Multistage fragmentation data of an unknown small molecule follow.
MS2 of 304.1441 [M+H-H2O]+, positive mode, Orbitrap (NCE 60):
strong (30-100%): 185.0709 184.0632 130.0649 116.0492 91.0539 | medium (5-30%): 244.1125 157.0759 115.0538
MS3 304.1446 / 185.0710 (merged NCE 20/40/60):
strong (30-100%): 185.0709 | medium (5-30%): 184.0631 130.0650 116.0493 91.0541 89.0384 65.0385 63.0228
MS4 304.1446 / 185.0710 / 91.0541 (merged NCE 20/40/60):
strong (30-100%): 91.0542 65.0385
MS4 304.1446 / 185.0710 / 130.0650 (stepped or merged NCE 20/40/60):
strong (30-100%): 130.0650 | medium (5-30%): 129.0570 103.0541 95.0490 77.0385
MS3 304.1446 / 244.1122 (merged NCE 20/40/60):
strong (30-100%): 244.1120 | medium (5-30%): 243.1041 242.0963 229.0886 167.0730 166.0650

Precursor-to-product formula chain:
C19H18N3O+, minus C8H9N gives C11H9N2O+, minus C4H2N2O gives C7H7+
C19H18N3O+, minus C8H9N gives C11H9N2O+, minus C2HNO gives C9H8N+
C19H18N3O+, minus CH4N2O gives C18H14N+
Determine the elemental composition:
C19H19N3O2
Q: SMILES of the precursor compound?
OC(CNCc1cccc(Oc2ncccn2)c1)c1ccccc1
